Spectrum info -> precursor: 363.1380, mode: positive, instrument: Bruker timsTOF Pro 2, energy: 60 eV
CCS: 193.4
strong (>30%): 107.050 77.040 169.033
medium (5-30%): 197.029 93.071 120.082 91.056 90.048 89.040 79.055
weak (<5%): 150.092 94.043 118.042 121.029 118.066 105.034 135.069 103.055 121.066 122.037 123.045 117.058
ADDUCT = [M+H]+
FORMULA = C18H22N2O4S
PRECURSOR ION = C18H23N2O4S+
DIAGNOSTIC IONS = 77.040 = phenyl
GROUPS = amide; sulfone; methoxy; benzene ring; pyridine
SMILES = COc1c(C)cnc(CNC(=O)c2cc(S(C)(=O)=O)ccc2C)c1C
